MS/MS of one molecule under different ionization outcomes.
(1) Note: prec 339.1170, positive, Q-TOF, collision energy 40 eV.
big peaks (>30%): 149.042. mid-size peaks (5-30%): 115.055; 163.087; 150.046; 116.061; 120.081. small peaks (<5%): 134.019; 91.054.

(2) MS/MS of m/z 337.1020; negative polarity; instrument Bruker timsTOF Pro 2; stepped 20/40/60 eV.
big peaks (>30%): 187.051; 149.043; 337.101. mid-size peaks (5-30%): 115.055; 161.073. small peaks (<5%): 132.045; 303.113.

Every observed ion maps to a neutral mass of 338.1097 from 339.1170 as [M+H]+; 338.1093 from 337.1020 as [M-H]-.
1. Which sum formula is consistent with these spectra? C19H18N2O2S
2. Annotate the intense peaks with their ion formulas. from the [M-H]- precursor, 187.051 C10H7N2O2-; 161.073 C9H9N2O-; 149.043 C9H9S-; 132.045 C8H6NO-; 115.055 C9H7-
3. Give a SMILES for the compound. O=C1NCCc2ccc(NC(=O)C3SCCc4ccccc43)cc21
